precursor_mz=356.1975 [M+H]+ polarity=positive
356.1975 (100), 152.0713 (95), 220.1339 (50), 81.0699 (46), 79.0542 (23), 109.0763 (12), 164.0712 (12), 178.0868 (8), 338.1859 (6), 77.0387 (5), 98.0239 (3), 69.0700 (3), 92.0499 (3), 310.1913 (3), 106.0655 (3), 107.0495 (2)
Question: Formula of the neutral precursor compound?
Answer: C20H25N3O3
Question: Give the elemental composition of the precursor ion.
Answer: C20H26N3O3+
Question: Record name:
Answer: 2-(1,3-dioxo-2,3,3a,4,7,7a-hexahydro-1H-isoindol-2-yl)-4-methyl-N-(6-methylpyridin-2-yl)pentanamide
Question: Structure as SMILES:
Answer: O=C1C2CC=CCC2C(=O)N1C(CC(C)C)C(=O)Nc1cccc(C)n1
Question: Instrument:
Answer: Bruker timsTOF Pro 2
Question: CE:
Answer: stepped 20/40/60 eV
Question: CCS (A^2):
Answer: 188.0
